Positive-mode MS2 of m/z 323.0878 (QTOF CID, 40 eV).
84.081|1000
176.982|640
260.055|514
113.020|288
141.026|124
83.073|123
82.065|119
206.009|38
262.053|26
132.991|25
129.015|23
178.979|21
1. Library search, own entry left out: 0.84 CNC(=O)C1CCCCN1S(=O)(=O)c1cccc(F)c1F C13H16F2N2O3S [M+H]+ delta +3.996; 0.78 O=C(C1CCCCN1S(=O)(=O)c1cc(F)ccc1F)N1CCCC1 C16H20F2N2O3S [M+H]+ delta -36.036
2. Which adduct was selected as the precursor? [M+H]+
3. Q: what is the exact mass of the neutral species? 322.0799
4. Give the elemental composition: C12H16F2N2O4S
5. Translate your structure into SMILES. NCCCCC(NS(=O)(=O)c1cccc(F)c1F)C(=O)O
6. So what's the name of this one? (2S)-6-amino-2-(2,3-difluorobenzenesulfonamido)hexanoic acid
